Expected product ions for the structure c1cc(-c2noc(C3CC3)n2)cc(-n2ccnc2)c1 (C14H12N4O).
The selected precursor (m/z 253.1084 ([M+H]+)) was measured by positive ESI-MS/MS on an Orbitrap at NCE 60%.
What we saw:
117.0569 52
131.0600 24 C8H7N2+
143.0600 29 C9H7N2+
144.0679 18 C9H8N2+
145.0393 18 C8H5N2O+
170.0710 100
185.0819 63 C10H9N4+
186.0659 95
